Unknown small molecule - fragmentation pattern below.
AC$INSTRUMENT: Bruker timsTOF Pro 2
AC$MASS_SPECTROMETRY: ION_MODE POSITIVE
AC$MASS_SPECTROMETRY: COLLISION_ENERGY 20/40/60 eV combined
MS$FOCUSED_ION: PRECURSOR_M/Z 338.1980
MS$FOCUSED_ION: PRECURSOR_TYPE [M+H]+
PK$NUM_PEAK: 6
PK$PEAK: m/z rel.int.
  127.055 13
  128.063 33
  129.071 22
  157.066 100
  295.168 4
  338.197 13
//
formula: C19H23N5O
smiles: CN(C)C1CN(C(=O)c2ccc3c(c2)CCC=C3)CC1n1ccnn1
